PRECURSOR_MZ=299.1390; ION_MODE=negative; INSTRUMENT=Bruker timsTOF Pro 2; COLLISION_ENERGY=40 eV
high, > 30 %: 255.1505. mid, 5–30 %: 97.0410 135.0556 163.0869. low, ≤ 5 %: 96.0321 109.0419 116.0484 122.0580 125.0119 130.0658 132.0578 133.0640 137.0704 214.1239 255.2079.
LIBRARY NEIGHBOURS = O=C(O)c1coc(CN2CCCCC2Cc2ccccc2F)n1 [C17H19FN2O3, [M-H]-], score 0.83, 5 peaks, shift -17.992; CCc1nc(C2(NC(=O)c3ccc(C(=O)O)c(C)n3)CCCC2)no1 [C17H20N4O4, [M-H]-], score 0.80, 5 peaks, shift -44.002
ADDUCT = [M-H]-
NEUTRAL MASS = 300.1474
CANDIDATE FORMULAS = C13H24F3O2P (-1.1 ppm), C17H20N2O3 (-3.7 ppm), C15H19F3N2O (+4.4 ppm), C11H26Cl2N4O (-7.0 ppm); 32 CHNOPSFCl formulas within 10 ppm
FORMULA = C17H20N2O3
FRAGMENTS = 255.1505 C16H19N2O-, 163.0869 C9H11N2O-, 135.0556 C7H7N2O-, 125.0119 C5H3NO3-, 97.0410 C4H5N2O-
SMILES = Cc1ccc(C2CCCCN2Cc2nc(C(=O)O)co2)cc1
NAME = 2-{[2-(4-methylphenyl)piperidin-1-yl]methyl}-1,3-oxazole-4-carboxylic acid
